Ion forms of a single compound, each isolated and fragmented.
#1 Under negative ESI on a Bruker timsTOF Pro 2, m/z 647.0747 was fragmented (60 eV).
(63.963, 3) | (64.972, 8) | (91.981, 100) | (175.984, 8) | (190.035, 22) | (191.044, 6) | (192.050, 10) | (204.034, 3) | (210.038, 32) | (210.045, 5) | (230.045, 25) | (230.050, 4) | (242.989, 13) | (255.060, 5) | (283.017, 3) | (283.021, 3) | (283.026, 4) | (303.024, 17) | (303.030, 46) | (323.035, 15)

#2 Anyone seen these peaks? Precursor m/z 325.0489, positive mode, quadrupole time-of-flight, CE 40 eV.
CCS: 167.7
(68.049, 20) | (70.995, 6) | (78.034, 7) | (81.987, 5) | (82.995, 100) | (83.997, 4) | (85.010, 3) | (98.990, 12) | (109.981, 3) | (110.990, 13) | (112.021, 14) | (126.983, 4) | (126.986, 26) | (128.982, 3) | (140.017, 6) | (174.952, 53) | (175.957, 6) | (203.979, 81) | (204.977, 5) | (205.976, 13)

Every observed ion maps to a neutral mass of 324.0410 from 647.0747 as [2M-H]-; 324.0416 from 325.0489 as [M+H]+.
Question: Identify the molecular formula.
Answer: C11H14F2N2O3S2
Question: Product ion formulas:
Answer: from the [2M-H]- precursor, 175.984 C5H6NO2S2-; 91.981 CH2NO2S-; 64.972 HO2S-
Question: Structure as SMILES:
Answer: CNS(=O)(=O)c1csc(C(=O)N(CC(F)F)C2CC2)c1
Question: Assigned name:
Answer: N-cyclopropyl-N-(2,2-difluoroethyl)-4-(methylsulfamoyl)thiophene-2-carboxamide
